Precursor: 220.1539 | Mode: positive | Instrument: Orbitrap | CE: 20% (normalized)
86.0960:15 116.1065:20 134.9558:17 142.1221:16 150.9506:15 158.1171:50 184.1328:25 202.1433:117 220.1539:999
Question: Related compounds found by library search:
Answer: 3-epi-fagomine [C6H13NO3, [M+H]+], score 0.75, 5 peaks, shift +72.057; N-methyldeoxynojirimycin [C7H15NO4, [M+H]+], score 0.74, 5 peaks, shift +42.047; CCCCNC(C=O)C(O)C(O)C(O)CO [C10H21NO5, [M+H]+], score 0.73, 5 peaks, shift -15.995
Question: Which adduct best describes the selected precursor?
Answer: [M+H]+
Question: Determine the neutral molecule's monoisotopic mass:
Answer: 219.1471
Question: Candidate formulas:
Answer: C10H21NO4 (-2.0 ppm), C11H22FNS (+4.2 ppm)
Question: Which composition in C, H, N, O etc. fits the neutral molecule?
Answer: C10H21NO4
Question: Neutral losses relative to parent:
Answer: H2O (water) to 202.1433
Question: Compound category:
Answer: Organoheterocyclic compounds / Piperidines
Question: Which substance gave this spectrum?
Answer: Miglustat
Question: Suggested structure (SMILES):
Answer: OC1C(O)CN(CCCC)C(CO)C1O
